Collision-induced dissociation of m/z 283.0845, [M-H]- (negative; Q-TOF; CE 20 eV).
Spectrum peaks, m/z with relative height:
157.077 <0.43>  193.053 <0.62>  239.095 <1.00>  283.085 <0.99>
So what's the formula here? C13H17ClN2O3. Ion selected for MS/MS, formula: C13H16ClN2O3-. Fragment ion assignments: 239.095 C12H16ClN2O-, 193.053 C10H10ClN2-, 157.077 C10H9N2-. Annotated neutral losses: CO2 (carbon dioxide) to 239.095. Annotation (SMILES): CCOC1CCCN(c2ncc(C(=O)O)cc2Cl)C1.
